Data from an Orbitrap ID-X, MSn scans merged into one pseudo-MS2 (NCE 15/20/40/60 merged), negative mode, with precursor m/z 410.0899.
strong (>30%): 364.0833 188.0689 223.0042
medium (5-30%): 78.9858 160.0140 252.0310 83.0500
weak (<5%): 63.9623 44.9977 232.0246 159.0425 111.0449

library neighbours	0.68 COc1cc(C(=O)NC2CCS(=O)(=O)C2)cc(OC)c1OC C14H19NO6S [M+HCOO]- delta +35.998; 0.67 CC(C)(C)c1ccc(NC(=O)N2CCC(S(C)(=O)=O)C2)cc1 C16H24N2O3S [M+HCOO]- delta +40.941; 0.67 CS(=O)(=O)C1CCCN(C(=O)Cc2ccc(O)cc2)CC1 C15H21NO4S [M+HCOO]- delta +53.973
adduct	[M+HCOO]-
candidate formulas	C21H11N5O2 (+1.2 ppm), C10H24NO9PS (+2.1 ppm), C15H18F3NO4S (+2.3 ppm), C20H16ClN3O2 (-3.9 ppm), C20H15NO6 (+4.8 ppm); 58 CHNOPSFCl formulas within 5 ppm
formula	C15H18F3NO4S
fragments	364.0833 C15H17F3NO4S-, 252.0310 C9H9F3NO2S-, 223.0042 C8H6F3O2S-, 188.0689 C9H9F3N-, 83.0500 C5H7O-, 78.9858 CH3O2S-, 63.9623 O2S-
smiles	CS(=O)(=O)c1cc(CNC(=O)C2(O)CCCC2)cc(C(F)(F)F)c1
